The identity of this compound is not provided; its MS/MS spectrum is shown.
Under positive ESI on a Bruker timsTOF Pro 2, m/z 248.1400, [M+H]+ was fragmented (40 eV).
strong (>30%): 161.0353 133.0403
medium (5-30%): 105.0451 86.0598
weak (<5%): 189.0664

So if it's [M+H]+, the molecule itself is 248.1400 - 1.0073 = 247.1327 Da.
6 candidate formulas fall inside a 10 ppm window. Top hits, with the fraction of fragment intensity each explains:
C10H18FN3O3 -2.0 ppm, 4%
C13H17N3O2 +2.6 ppm, 100%
C8H18ClN7 +6.1 ppm, 89%
Fragment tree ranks C13H17N3O2 first (+2.6 ppm, RDBE 7).
Proposed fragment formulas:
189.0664 C10H9N2O2+, loss of C3H9N
161.0353 C8H5N2O2+, loss of C5H13N
133.0403 C7H5N2O+, loss of C6H13NO
105.0451 C6H5N2+, loss of C7H13NO2
86.0598 C4H8NO+, loss of C9H10N2O
Product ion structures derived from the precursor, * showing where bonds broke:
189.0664 *C(=O)c1ccc2[nH]c(OCC)nc2c1
161.0353 *Oc1nc2cc(C(*)=O)ccc2[nH]1
133.0403 *Oc1nc2cc(*)ccc2[nH]1
86.0598 *C(=O)N(C)CC
Compound: 2-ethoxy-N-ethyl-N-methyl-1H-1,3-benzodiazole-5-carboxamide. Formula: C13H17N3O2. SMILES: CCOc1nc2cc(C(=O)N(C)CC)ccc2[nH]1.
